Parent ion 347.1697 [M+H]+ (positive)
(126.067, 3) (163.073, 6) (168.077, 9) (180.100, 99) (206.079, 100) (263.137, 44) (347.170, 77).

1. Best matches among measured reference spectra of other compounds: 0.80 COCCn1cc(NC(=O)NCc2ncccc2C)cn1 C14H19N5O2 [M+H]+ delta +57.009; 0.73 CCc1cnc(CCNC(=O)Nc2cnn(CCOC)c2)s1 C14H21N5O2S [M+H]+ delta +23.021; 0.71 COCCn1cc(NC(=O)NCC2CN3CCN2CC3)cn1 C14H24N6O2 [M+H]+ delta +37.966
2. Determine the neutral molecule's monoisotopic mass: 346.1617
3. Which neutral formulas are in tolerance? C16H26O8 (-1.0 ppm), C15H21F3N4O2 (+2.2 ppm), C17H22N4O4 (-4.9 ppm), C11H28FN4O3PS (+5.9 ppm), C10H28ClN6O3P (-7.2 ppm); 59 CHNOPSFCl formulas within 10 ppm
4. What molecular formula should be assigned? C15H21F3N4O2
5. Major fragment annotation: 263.137 C12H18F3N2O+; 206.079 C9H11F3NO+; 180.100 C8H13F3N+; 168.077 C7H10N3O2+; 163.073 C8H10F3+
6. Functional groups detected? urea, pyrrolidine, trifluoromethyl
7. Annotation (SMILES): CCC(NC(=O)N1CC2CCCC2(C(F)(F)F)C1)c1noc(C)n1
8. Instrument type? Bruker timsTOF Pro 2
9. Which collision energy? 20 eV
10. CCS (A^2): 176.7
